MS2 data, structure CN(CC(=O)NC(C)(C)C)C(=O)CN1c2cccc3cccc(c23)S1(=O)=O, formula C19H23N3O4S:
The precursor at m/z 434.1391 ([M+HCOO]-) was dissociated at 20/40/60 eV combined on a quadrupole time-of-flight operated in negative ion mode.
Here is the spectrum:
strong (>30%): 142.066 152.050 [C11H6N-] 324.172 [C19H22N3O2-] 388.136 [C19H22N3O4S-]
medium (5-30%): 142.071 197.113 325.170
weak (<5%): 143.063 154.067 [C11H8N-] 156.083 [C11H10N-] 182.099 197.107 [C13H13N2-] 221.083
Collision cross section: 204.3
